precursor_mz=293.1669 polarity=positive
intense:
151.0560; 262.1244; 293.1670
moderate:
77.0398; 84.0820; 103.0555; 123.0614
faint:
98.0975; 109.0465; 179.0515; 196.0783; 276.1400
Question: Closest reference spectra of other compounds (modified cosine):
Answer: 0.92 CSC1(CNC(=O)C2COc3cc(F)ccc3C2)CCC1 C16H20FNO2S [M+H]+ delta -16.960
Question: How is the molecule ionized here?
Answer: [M+H]+
Question: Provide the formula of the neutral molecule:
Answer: C16H21FN2O2
Question: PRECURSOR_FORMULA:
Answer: C16H22FN2O2+
Question: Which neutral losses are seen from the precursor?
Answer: CH5N (methylamine) to 262.1244
Question: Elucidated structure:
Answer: CN(C(=O)C1COc2cc(F)ccc2C1)C1(CN)CCC1
Question: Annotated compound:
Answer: N-[1-(aminomethyl)cyclobutyl]-7-fluoro-N-methyl-3,4-dihydro-2H-1-benzopyran-3-carboxamide
Question: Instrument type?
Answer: Bruker timsTOF Pro 2
Question: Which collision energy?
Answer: 20/40/60 eV combined
Question: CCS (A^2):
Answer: 166.5
